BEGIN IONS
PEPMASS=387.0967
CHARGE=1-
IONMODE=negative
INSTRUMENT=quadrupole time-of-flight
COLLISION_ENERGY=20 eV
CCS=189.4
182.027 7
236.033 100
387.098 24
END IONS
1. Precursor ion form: [M-H]-
2. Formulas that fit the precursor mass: C11H17F4N6O3P (+1.0 ppm), C18H20N4O2S2 (+3.1 ppm), C11H17FN10OS2 (+7.1 ppm), C18H23ClFO4P (+8.6 ppm), C12H16F4N4O6 (+8.7 ppm); 170 CHNOPSFCl formulas within 10 ppm
3. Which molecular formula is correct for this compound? C18H20N4O2S2
4. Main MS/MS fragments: 236.033 C10H10N3S2-; 182.027 C8H8NO2S-
5. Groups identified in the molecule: amide, thioether, furan, thiophene
6. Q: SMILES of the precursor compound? CC(Sc1nnc(Cc2cccs2)n1C1CC1)C(=O)NCc1ccco1
